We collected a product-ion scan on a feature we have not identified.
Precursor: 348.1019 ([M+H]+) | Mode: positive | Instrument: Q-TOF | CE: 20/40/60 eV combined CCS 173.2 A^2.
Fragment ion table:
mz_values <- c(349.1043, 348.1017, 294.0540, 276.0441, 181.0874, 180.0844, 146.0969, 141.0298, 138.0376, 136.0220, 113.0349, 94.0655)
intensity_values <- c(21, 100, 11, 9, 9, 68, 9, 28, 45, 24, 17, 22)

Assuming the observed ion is [M+H]+, M is 348.1019 - 1.0073 = 347.0946 Da.
At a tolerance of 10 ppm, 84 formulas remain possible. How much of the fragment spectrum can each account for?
C13H18FN3O5S -1.4 ppm, 84%
C16H17N3O4S +1.9 ppm, 84%
C14H19F2N3OS2 +2.5 ppm, 78%
C11H18ClN7O2S +4.3 ppm, 81%
Coverage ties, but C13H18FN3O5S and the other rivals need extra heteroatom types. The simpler C16H17N3O4S is right (+1.9 ppm; RDBE 10).
Formulas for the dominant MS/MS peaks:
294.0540 C12H12N3O4S+, loss of C4H6
276.0441 C12H10N3O3S+, loss of C4H8O
180.0844 C10H14NS+, loss of C6H4N2O4
146.0969 C10H12N+, loss of C6H6N2O4S
141.0298 C5H5N2O3+, loss of C11H13NOS
138.0376 C7H8NS+, loss of C9H10N2O4
136.0220 C7H6NS+, loss of C9H12N2O4
113.0349 C4H5N2O2+, loss of C12H13NO2S
94.0655 C6H8N+, loss of C10H10N2O4S
Fragmentation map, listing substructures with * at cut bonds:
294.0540 *Sc1ccccc1N(*)C(=O)CN1C(=O)C(=O)N(C)C1=O
180.0844 *N1CCC(C)Sc2ccccc21
141.0298 *CN1C(=O)C(=O)N(C)C1=O
Assigned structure CC1CCN(C(=O)CN2C(=O)C(=O)N(C)C2=O)c2ccccc2S1; molecular formula C16H17N3O4S.
